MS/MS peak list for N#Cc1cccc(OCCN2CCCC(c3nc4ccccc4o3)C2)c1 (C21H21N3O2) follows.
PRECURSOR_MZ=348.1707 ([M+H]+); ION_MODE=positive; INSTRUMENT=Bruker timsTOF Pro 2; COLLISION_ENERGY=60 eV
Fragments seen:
146.061 ... 1.00 = C9H8NO+; 118.066 ... 0.58 = C8H8N+; 91.055 ... 0.42 = C7H7+; 116.051 ... 0.31 = C8H6N+; 120.046 ... 0.31 = C7H6NO+; 102.035 ... 0.31 = C7H4N+; 132.045 ... 0.29 = C8H6NO+; 133.053 ... 0.28 = C8H7NO+; 189.103 ... 0.25 = C11H13N2O+; 82.065 ... 0.23 = C5H8N+; 117.058 ... 0.20 = C8H7N+; 172.076 ... 0.19 = C11H10NO+
Collision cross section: 185.1
